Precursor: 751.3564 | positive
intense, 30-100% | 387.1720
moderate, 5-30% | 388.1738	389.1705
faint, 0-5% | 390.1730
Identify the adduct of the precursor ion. [2M+Na]+
Chemical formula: C19H28N2O3S
Instrument: Bruker timsTOF Pro 2
Collision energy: stepped 20/40/60 eV
CCS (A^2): 269.7
